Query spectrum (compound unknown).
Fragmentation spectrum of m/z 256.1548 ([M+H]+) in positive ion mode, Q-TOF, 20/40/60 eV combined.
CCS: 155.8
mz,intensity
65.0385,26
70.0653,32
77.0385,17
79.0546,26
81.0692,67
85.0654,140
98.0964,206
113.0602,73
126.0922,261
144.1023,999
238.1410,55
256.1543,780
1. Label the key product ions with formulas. 144.1023 C7H14NO2+; 126.0922 C7H12NO+; 113.0602 C6H9O2+; 98.0964 C6H12N+; 85.0654 C5H9O+; 81.0692 C6H9+; 70.0653 C4H8N+
2. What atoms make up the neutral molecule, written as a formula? C13H21NO4
3. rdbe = 4
4. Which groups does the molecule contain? carboxylic acid, amide, piperidine
5. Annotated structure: CC1CCC(C(=O)O)CN1C(=O)C1CCCOC1
